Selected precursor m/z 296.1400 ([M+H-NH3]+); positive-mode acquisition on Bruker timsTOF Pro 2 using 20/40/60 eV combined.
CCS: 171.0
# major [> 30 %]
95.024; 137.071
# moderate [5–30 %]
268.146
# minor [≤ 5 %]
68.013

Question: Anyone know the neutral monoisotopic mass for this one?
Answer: 312.1586
Question: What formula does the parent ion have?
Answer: C17H18N3O2+
Question: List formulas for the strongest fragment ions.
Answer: 268.146 C16H18N3O+; 137.071 C7H9N2O+; 95.024 C4H3N2O+
Question: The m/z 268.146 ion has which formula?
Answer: C16H18N3O+
Question: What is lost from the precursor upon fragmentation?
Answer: CO (carbon monoxide) to 268.146
Question: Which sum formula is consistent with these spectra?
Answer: C17H20N4O2
Question: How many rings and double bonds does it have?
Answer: 10
Question: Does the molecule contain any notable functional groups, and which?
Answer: amide, benzene ring, pyrazole
Question: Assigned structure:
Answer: c1(C(=O)N2Cc3ccccc3CC2C(N)=O)cnn(C(C)C)c1
